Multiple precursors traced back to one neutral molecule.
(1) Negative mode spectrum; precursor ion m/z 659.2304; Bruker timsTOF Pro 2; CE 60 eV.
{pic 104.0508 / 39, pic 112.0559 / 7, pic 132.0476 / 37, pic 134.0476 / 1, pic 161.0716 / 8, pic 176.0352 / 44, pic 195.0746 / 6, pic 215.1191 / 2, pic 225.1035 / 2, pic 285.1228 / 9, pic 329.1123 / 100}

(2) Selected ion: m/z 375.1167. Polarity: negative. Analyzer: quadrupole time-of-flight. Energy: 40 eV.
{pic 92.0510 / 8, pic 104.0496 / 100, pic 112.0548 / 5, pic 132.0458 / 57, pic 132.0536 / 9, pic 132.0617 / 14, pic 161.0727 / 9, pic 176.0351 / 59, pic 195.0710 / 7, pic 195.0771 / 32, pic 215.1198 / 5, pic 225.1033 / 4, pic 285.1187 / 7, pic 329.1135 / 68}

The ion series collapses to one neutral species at 330.1188 from 659.2304 as [2M-H]-; 330.1185 from 375.1167 as [M+HCOO]-.
1. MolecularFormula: C15H17F3N2O3
2. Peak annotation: from the [M+HCOO]- precursor, 329.1135 C15H16F3N2O3-, 195.0771 C9H11N2O3-, 176.0351 C9H6NO3-, 132.0458 C8H6NO-, 104.0496 C7H6N-
3. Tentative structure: CC1(C(F)(F)F)CCN(C(=O)NCc2cccc(C(=O)O)c2)C1
